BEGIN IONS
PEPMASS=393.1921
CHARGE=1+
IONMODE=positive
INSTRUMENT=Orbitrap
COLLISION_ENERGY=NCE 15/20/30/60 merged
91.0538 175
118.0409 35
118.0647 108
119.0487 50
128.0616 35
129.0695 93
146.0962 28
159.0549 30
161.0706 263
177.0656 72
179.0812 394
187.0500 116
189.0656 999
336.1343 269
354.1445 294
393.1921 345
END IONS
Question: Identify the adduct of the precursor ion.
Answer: [M+H]+
Question: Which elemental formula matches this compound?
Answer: C22H24N4O3
Question: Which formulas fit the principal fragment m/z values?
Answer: 336.1343 C19H18N3O3+; 189.0656 C10H9N2O2+; 187.0500 C10H7N2O2+; 177.0656 C9H9N2O2+; 161.0706 C9H9N2O+; 119.0487 C8H7O+; 118.0647 C8H8N+; 91.0538 C7H7+
Question: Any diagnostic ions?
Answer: 91.0538 = benzyl/tropylium
Question: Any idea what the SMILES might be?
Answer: c1(N2CCNC2=O)cccc(C(=O)N(C)Cc2ccc(C(=O)NC3CC3)cc2)c1
